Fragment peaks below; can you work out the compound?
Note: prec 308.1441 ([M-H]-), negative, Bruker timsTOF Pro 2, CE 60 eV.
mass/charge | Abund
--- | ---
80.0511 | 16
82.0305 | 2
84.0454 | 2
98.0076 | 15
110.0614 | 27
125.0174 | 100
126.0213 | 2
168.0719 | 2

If [M-H]- is correct, the neutral compound is 308.1441 + 1.0073 = 309.1514 Da.
Formula: C15H23N3O2S, +0.9 ppm, RDBE 6 (one of 26 candidates at 10 ppm).
Explaining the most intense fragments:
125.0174 C5H5N2S-, loss of C10H17NO2
110.0614 C6H8NO-, loss of C9H14N2OS
98.0076 C4H4NS-, loss of C11H18N2O2
80.0511 C5H6N-, loss of C10H16N2O2S
Candidate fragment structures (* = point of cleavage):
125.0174 *Cc1nc(C)sc1N*
110.0614 *N1C2CCC1COC2
98.0076 *c1nc(C)sc1*
The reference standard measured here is N-[2-methyl-4-(2-methylpropyl)-1,3-thiazol-5-yl]-3-oxa-8-azabicyclo[3.2.1]octane-8-carboxamide, C15H23N3O2S, Cc1nc(CC(C)C)c(NC(=O)N2C3CCC2COC3)s1.
The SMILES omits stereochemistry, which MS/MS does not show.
